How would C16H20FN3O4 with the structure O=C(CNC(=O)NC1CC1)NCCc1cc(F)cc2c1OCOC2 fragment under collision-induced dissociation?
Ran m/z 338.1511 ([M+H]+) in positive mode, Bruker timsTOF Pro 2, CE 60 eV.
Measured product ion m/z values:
151.0555:100 150.0697:2 133.0445:3 123.0612:59 103.0553:20 77.0388:9
Ion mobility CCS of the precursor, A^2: 242.3
